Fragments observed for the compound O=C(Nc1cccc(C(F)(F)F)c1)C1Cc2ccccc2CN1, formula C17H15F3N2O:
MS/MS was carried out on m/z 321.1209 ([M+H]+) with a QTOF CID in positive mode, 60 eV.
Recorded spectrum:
(77.040,5)
(79.055,4) (C6H7+)
(103.055,7) (C8H7+)
(105.070,12) (C8H9+)
(115.055,17) (C9H7+)
(117.058,28) (C8H7N+)
(130.066,100) (C9H8N+)
(132.081,40) (C9H10N+)
